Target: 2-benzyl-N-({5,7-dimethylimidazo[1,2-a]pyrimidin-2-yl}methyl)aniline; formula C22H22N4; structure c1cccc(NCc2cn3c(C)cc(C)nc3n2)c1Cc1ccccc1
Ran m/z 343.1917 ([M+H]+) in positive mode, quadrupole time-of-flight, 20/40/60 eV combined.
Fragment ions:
+++ (above 30% of base peak): 160.0877 [C9H10N3+], 343.1924 [C22H23N4+]
++ (5-30%): 107.0610, 134.0720 [C7H8N3+]
+ (below 5%): 120.0572
Collision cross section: 179.1
